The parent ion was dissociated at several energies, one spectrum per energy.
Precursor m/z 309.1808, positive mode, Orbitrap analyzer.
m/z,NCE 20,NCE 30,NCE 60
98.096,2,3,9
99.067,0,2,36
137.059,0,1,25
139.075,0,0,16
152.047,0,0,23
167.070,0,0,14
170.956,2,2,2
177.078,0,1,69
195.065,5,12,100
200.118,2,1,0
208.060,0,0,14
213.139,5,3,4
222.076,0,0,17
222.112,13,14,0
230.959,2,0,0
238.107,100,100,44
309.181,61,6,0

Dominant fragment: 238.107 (C12H16NO4+) at low energy, 195.065 (C10H11O4+) at high energy.
ADDUCT: [M+H]+
FRAGMENTS: 238.107 C12H16NO4+; 222.112 C12H16NO3+; 222.076 C11H12NO4+; 208.060 C10H10NO4+; 195.065 C10H11O4+; 177.078 C10H11NO2+; 167.070 C9H11O3+; 152.047 C8H8O3+
FORMULA: C16H24N2O4
SMILES: C(CNC(=O)c1cc(OC)c(OC)c(OC)c1)N1CCCC1
